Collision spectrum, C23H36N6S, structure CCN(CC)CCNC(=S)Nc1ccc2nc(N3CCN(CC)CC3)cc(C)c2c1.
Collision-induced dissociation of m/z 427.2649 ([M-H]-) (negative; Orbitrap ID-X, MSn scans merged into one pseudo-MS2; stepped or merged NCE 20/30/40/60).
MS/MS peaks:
mass,I(rel)
427.2632,25
269.1763,100
211.0984,4
197.0955,37
196.0877,31
184.0876,7
171.0801,19
